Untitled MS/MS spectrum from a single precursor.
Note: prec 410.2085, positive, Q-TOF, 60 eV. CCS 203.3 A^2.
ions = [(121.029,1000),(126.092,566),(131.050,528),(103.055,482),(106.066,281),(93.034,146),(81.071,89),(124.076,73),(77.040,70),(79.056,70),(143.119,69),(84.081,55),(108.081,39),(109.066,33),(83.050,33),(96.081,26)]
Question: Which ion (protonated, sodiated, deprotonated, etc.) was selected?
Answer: [M+H]+
Question: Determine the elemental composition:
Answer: C23H27N3O4
Question: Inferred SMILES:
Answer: NC(=O)CC1CCCN(C(=O)CC(NC(=O)c2ccc(O)cc2)c2ccccc2)C1
